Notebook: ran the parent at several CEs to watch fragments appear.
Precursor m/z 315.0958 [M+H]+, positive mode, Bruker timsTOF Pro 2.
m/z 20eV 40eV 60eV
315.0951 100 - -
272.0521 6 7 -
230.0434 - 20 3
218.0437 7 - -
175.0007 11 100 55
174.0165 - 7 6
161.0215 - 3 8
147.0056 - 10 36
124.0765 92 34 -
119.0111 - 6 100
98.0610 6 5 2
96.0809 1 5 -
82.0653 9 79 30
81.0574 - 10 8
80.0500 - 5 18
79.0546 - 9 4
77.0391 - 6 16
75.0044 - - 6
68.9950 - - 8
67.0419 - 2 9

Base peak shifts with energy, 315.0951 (C14H14F3N2O3+) first, then 119.0111 (C5H2F3+) at the top of the ramp.
FORMULA: C14H13F3N2O3
SMILES: Cc1noc(C)c1C(C)NC(=O)c1cc(F)c(F)c(O)c1F
